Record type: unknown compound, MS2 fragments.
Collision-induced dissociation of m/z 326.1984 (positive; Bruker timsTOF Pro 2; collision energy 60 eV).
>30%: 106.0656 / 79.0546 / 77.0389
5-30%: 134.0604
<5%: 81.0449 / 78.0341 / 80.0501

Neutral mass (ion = [M+H]+): 326.1984 - 1.0073 = 325.1911 Da.
Mass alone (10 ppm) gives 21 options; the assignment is C18H23N5O, error +2.7 ppm, RDBE 10.
Fragment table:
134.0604 C8H8NO+, loss of C10H16N4
106.0656 C7H8N+, loss of C11H16N4O
81.0449 C4H5N2+, loss of C14H19N3O
79.0546 C6H7+, loss of C12H17N5O
77.0389 C6H5+, loss of C12H19N5O
Parts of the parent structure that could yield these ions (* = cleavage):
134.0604 *C(=O)c1ccc(C)nc1C
106.0656 *c1ccc(C)nc1C
81.0449 *c1ncccn1
Formula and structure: C18H23N5O; Cc1ccc(C(=O)N2CCC(N(C)Cc3ncccn3)C2)c(C)n1
